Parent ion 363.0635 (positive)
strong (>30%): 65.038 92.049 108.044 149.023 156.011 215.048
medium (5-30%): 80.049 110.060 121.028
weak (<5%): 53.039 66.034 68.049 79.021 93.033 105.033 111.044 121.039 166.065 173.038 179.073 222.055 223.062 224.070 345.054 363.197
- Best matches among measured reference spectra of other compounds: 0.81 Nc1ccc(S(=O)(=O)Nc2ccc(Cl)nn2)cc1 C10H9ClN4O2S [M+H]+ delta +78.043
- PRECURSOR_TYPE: [M+H]+
- What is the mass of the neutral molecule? 362.0573
- Possible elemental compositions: C11H21Cl2N2O5P (-0.8 ppm), C16H14N2O6S (-2.9 ppm), C12H16ClFN6S2 (+3.3 ppm), C13H15ClF4O5 (+5.0 ppm); 78 CHNOPSFCl formulas within 5 ppm
- Provide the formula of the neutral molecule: C16H14N2O6S
- Assigned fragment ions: 215.048 C8H11N2O3S+, 156.011 C6H6NO2S+, 149.023 C8H5O3+, 121.028 C7H5O2+, 92.049 C6H6N+
- Structural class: Benzenoids > Benzene and substituted derivatives > Anilides
- Tentative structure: CC(=O)NS(=O)(=O)c1ccc(NC(=O)c2ccccc2C(=O)O)cc1
- Any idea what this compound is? Phthalylsulfacetamide
- Instrument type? Orbitrap ID-X, MSn scans merged into one pseudo-MS2
- Collision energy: stepped or merged NCE 15/20/40/60
